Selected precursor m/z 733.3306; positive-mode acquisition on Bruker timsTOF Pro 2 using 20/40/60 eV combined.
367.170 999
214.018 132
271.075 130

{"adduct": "[2M+H]+", "formula": "C18H26N2O4S", "fragments": "214.018 C8H8NO4S+", "groups": "amide, methoxy, sulfonamide, benzene ring", "smiles": "COc1ccc(C(=O)NC2CCCC2(C)C)cc1S(=O)(=O)NC1CC1"}
